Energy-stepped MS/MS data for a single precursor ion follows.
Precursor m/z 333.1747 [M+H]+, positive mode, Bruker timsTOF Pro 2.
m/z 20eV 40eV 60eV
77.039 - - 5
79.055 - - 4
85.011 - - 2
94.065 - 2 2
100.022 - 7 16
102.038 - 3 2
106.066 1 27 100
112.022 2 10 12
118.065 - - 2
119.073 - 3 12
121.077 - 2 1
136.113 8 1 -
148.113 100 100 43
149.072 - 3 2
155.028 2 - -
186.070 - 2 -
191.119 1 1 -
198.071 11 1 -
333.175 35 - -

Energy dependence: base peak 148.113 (C10H14N+) at low CE -> 106.066 (C7H8N+) at high CE.
- Assign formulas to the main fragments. 198.071 C8H12N3OS+; 148.113 C10H14N+; 119.073 C8H9N+; 112.022 C5H6NS+; 106.066 C7H8N+; 100.022 C4H6NS+
- What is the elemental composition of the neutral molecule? C17H24N4OS
- Structural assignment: CCCNc1ccc(CNC(=O)N(C)Cc2scnc2C)cc1
